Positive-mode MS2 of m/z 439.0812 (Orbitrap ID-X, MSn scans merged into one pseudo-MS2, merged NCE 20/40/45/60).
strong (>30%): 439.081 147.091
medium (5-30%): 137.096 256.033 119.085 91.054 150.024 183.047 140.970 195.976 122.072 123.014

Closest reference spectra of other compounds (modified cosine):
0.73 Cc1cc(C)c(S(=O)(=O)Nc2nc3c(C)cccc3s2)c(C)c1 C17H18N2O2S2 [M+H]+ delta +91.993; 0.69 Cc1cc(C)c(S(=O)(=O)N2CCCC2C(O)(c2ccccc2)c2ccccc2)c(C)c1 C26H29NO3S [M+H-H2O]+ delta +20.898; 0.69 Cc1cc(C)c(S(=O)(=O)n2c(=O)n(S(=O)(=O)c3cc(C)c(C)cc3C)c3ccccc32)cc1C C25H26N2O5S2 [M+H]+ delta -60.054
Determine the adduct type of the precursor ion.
[M+H]+
Suggest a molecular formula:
C19H22N2O4S3
Which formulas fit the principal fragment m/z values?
256.033 C10H12N2O2S2+; 150.024 C7H6N2S+; 119.085 C9H11+
Can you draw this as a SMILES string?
CCCS(=O)(=O)c1nc2ccc(NS(=O)(=O)c3cc(C)c(C)cc3C)cc2s1
Name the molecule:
2,4,5-TRIMETHYL-N-[2-(PROPANE-1-SULFONYL)-1,3-BENZOTHIAZOL-6-YL]BENZENE-1-SULFONAMIDE
